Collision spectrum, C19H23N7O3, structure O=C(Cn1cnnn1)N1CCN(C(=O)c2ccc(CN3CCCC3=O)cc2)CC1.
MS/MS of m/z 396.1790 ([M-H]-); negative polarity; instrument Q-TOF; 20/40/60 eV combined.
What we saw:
```text
#1 (84.0464 15) "C4H6NO-"
#2 (97.0421 9)
#3 (144.0471 2) "C9H6NO-"
#4 (174.0917 14) "C11H12NO-"
#5 (229.0969 8) "C13H13N2O2-"
#6 (284.1348 4)
#7 (284.1413 3) "C16H18N3O2-"
#8 (286.1567 100) "C16H20N3O2-"
#9 (341.1607 3)
#10 (396.1786 5) "C19H22N7O3-"
```
CCS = 210.9
